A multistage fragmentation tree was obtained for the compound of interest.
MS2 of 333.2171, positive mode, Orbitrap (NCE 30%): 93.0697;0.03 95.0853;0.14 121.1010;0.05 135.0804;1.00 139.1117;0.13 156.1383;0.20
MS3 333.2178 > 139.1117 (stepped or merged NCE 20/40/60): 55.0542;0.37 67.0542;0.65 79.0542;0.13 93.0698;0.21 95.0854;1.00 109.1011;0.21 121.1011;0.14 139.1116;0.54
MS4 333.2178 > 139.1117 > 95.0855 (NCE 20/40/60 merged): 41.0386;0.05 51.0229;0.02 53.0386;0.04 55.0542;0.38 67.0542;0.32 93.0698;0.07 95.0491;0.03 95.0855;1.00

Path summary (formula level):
C19H29N2O3+ -(C10H14N2O2)-> C9H15O+ -(C2H4O)-> C7H11+
What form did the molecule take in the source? [M+H]+
Composition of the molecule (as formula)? C19H28N2O3
Assigned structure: COc1cc(CNC(=O)NC2CCCC23CCOCC3)ccc1C
